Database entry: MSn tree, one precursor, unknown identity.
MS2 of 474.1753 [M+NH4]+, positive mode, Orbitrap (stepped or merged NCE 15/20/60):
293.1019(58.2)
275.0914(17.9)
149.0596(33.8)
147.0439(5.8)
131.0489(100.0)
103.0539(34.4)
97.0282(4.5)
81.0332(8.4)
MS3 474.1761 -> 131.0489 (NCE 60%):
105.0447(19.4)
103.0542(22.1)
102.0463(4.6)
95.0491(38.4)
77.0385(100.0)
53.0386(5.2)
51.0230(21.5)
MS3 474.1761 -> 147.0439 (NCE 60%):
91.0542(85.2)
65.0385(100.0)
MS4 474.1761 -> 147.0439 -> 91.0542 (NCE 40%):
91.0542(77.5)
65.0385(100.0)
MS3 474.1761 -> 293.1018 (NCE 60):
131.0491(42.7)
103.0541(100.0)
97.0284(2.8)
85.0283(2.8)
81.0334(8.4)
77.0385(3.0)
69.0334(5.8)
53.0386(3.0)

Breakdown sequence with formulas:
C24H28NO9+ -(C15H21NO8)-> C9H7O+
C24H28NO9+ -(C15H21NO7)-> C9H7O2+ -(C2O2)-> C7H7+
C24H28NO9+ -(C9H11NO3)-> C15H17O6+
Question: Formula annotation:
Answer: C24H24O9
Question: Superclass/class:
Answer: Cinnamic acids and derivatives / Cinnamic acid esters
Question: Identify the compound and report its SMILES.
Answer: C(=O)(C=Cc1ccccc1)OC1OC(COC(=O)C=Cc2ccc(O)cc2)C(O)C(O)C1O
